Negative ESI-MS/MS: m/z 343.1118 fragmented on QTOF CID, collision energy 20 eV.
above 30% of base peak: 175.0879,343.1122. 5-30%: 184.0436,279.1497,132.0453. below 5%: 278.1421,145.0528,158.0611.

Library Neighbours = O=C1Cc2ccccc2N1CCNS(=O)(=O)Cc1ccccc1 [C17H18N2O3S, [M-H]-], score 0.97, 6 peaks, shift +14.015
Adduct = [M-H]-
Formula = C18H20N2O3S
Rdbe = 10
Smiles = Cc1cccc(CS(=O)(=O)NCCN2C(=O)Cc3ccccc32)c1
Name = 1-(3-methylphenyl)-N-[2-(2-oxo-2,3-dihydro-1H-indol-1-yl)ethyl]methanesulfonamide
